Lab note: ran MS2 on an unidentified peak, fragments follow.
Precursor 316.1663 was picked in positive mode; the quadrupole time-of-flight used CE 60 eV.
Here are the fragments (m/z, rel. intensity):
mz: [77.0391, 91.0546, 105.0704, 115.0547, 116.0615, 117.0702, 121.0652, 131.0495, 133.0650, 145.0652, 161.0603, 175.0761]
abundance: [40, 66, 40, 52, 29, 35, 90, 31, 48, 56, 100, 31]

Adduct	[M+H]+
Formula	C17H21N3O3
Smiles	COc1ccc(C2CCCN2c2nc(C3CC3)no2)c(OC)c1
